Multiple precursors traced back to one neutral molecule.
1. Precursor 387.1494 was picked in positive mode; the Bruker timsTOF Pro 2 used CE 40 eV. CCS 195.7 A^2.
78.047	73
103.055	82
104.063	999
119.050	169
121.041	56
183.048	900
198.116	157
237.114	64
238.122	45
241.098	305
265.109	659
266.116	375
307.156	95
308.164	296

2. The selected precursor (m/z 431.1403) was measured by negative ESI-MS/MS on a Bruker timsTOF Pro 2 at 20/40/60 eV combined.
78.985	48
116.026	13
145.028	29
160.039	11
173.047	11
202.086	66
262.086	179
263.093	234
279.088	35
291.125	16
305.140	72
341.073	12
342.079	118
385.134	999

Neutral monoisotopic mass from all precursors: 386.1421 from 387.1494 as [M+H]+; 386.1421 from 431.1403 as [M+HCOO]-.
Formula	C19H22N4O3S
Fragments	from the [M+HCOO]- precursor, 385.134 C19H21N4O3S-; 305.140 C18H17N4O-; 78.985 CH3O2S-
Smiles	CC(C)c1noc(-c2ccnc(NCc3cccc(CS(C)(=O)=O)c3)c2)n1
